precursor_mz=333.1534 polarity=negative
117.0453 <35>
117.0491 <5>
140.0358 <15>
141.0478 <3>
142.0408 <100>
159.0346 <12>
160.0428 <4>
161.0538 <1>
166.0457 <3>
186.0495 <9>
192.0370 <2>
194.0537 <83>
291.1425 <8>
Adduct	[M-H]-
Formula	C17H20F2N4O
Fragments	291.1425 C15H17F2N4-; 160.0428 C9H5FN2-; 159.0346 C9H4FN2-; 142.0408 C8H4N3-; 140.0358 C9H4N2-
Rdbe	9
Smiles	CC(=O)N1CCC(CNc2nc(C(F)F)nc3ccccc23)CC1
Name	1-[4-({[2-(difluoromethyl)quinazolin-4-yl]amino}methyl)piperidin-1-yl]ethan-1-one
Instrument	Bruker timsTOF Pro 2
Collision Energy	60 eV
Ccs	182.4
